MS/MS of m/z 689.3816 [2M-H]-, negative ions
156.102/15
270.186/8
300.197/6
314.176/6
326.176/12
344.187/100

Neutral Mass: 345.1940
Formula: C20H27NO4
Fragments: 344.187 C20H26NO4-; 326.176 C20H24NO3-; 314.176 C19H24NO3-; 300.197 C19H26NO2-; 270.186 C18H24NO-; 156.102 C8H14NO2-
Name: 3-[1-(2-phenyloxane-3-carbonyl)piperidin-3-yl]propanoic acid
Smiles: O=C(O)CCC1CCCN(C(=O)C2CCCOC2c2ccccc2)C1
Instrument: Bruker timsTOF Pro 2
Collision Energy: 60 eV
Ccs: 253.3
